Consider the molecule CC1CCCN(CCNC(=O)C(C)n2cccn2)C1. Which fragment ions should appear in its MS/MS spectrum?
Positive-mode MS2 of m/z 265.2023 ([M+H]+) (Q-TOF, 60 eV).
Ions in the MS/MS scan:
95.0607 100 C5H7N2+
68.0500 11 C4H6N+
69.0446 10 C3H5N2+
Collision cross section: 161.8
